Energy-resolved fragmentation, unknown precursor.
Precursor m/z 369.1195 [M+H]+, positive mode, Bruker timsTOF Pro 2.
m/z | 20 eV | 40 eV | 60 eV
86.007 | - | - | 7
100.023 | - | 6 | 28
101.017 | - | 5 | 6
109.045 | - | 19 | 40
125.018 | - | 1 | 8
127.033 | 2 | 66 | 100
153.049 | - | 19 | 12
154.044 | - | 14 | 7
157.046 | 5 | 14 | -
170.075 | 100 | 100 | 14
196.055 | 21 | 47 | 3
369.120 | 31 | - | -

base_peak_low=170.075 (C7H12N3S+); base_peak_high=127.033 (C5H7N2S+)
fragments: 170.075 C7H12N3S+; 157.046 C8H7F2O+; 127.033 C5H7N2S+
formula: C16H18F2N4O2S
smiles: O=C(NCc1ccccc1OC(F)F)N1CCN(c2nccs2)CC1
name: N-{[2-(difluoromethoxy)phenyl]methyl}-4-(1,3-thiazol-2-yl)piperazine-1-carboxamide
